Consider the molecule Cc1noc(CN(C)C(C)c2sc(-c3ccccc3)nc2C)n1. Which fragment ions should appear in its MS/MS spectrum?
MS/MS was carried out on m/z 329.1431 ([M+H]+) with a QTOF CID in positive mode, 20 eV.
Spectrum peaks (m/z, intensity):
1) picco 154.0982 int. 12 = C7H12N3O+
2) picco 176.0532 int. 67 = C10H10NS+
3) picco 202.0690 int. 100 = C12H12NS+
4) picco 329.1440 int. 11 = C17H21N4OS+
Collision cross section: 175.3
